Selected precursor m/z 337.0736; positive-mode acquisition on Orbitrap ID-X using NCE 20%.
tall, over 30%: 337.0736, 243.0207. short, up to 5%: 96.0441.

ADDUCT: [M+H]+
CANDIDATE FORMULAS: C19H13ClN2O2 (-0.7 ppm), C14H14Cl2N6 (+1.9 ppm), C9H13FN6O5S (+3.3 ppm); 53 CHNOPSFCl formulas within 5 ppm
FORMULA: C19H13ClN2O2
FRAGMENTS: 243.0207 C14H8ClO2+
RDBE: 14
GROUPS: amide, ketone, benzene ring, pyridine, aryl chloride
SMILES: O=C(Nc1ccncc1)c1ccccc1C(=O)c1ccc(Cl)cc1
